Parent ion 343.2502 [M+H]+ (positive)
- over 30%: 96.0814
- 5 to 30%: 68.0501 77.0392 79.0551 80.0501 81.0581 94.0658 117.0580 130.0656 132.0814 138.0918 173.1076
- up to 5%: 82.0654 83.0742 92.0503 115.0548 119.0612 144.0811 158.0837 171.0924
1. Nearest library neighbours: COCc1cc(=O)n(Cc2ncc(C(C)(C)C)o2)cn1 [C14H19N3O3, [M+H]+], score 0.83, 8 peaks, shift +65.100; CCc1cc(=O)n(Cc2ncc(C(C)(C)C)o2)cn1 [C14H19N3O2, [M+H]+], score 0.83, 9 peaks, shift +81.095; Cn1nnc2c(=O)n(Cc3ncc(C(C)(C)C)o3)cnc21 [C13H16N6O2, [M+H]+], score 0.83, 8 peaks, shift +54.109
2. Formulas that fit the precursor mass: C18H35N2O2P (-2.0 ppm), C20H30N4O (+2.8 ppm), C15H30F4N4 (+6.6 ppm); 13 CHNOPSFCl formulas within 10 ppm
3. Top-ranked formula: C20H30N4O
4. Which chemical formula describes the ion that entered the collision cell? C20H31N4O+
5. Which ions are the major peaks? 138.0918 C8H12NO+, 130.0656 C9H8N+, 117.0580 C8H7N+, 96.0814 C6H10N+, 94.0658 C6H8N+, 81.0581 C5H7N+, 80.0501 C5H6N+, 79.0551 C6H7+
6. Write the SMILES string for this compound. C1(c2cccnc2)C(CN(C)Cc2ncc(C(C)(C)C)o2)CCN1C
7. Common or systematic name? [(5-tert-butyl-1,3-oxazol-2-yl)methyl](methyl){[(2R,3S)-1-methyl-2-(pyridin-3-yl)pyrrolidin-3-yl]methyl}amine
8. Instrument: Bruker timsTOF Pro 2
9. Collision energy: 60 eV
10. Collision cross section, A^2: 190.1
